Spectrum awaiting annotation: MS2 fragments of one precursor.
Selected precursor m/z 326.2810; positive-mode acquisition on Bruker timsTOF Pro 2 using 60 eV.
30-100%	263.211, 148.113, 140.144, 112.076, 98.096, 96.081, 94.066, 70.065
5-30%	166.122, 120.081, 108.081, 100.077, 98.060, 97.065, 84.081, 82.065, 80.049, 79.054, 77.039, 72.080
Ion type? [M+H]+. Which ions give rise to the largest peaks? 263.211 C16H27N2O+, 148.113 C10H14N+, 140.144 C9H18N+, 112.076 C6H10NO+, 98.096 C6H12N+, 96.081 C6H10N+, 94.066 C6H8N+, 70.065 C4H8N+. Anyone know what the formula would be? C18H35N3O2. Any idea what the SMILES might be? CN(C)CC1(O)CCCN(C2CCCN(CC(C)(C)C)C2=O)C1.
